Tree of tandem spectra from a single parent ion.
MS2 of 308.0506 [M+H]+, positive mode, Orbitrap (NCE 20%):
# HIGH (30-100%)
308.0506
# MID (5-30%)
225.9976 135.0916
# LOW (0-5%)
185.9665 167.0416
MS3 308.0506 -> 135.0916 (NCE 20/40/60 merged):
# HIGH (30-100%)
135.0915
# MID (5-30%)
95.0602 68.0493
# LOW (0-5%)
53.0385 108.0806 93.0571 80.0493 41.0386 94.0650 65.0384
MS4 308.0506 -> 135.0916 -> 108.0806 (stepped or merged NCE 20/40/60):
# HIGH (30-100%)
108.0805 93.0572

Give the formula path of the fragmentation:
C12H15BrN5+ -(C4H4BrN3)-> C8H11N2+ -(CHN)-> C7H10N+
Question: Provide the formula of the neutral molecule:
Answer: C12H14BrN5
Question: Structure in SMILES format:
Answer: Cc1cnn(CC2CN(c3ncc(Br)cn3)C2)c1
